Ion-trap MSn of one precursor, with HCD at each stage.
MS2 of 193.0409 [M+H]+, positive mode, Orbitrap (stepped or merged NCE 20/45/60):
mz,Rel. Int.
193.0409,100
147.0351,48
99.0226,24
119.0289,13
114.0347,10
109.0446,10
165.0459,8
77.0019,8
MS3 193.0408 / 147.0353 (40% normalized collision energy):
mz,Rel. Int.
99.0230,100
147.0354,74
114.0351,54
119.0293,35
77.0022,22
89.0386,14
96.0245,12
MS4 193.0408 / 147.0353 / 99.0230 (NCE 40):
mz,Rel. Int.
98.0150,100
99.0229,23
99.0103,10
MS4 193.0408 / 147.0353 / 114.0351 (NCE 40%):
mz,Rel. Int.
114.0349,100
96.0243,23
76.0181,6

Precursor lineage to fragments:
C9H6FN2O2+, minus CH2O2 gives C8H4FN2+, minus FHN2 gives C8H3+
Question: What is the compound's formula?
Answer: C9H5FN2O2
Question: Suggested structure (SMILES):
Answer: O=C(O)c1cc2ccc(F)cc2nn1
